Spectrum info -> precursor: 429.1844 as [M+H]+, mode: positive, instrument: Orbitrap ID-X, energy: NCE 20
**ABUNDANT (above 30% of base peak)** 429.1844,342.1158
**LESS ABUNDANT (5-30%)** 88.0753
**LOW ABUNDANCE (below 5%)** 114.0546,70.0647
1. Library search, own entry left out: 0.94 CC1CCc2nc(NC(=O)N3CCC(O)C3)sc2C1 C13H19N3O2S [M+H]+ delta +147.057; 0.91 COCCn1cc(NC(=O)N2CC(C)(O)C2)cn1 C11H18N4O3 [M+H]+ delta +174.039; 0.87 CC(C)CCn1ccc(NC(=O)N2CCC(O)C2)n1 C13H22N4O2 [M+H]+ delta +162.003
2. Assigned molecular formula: C21H22F2N6O2
3. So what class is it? Phenylpyrrolidines
4. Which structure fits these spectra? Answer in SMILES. O=C(Nc1cnn2ccc(N3CCCC3c3cc(F)ccc3F)nc12)N1CCC(O)C1
5. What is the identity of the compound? Larotrectinib
